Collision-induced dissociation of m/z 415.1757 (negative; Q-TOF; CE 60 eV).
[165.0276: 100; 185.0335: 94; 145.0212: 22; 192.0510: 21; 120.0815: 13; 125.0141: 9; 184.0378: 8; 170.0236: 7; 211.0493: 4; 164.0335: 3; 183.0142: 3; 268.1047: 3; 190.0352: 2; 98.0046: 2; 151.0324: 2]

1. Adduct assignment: [M-H]-
2. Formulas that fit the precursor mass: C22H23F3N4O (+1.4 ppm), C11H26ClF5N8O (-2.0 ppm), C18H38Cl2N2S2 (-5.7 ppm), C14H33N4O6PS (-6.9 ppm), C12H27F2N8O4P (-7.5 ppm); 129 CHNOPSFCl formulas within 10 ppm
3. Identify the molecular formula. C22H23F3N4O
4. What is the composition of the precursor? C22H22F3N4O-
5. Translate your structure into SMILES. Cc1cccc(C)c1NC(=O)CN1CCN(c2ccc(C(F)(F)F)cc2C#N)CC1
